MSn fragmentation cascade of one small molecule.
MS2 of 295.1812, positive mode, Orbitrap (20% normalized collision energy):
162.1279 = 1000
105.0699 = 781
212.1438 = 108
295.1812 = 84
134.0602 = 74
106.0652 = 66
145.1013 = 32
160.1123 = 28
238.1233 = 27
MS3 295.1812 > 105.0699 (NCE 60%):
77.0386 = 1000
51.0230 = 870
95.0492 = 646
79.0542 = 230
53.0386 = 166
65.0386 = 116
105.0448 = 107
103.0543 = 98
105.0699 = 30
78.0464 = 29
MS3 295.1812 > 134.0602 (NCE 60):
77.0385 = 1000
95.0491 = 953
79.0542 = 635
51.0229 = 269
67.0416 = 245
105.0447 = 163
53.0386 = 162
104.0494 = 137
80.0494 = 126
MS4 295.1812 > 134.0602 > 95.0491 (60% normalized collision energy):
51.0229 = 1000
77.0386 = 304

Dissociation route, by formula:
C19H23N2O+ -(C11H14N2O)-> C8H9+
C19H23N2O+ -(C11H15N)-> C8H8NO+ -(C2HN)-> C6H7O+
1. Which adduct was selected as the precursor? [M+H]+
2. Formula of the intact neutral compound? C19H22N2O
3. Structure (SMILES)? Cc1ccccc1CN(C(=O)c1[nH]ccc1C1CC1)C1CC1
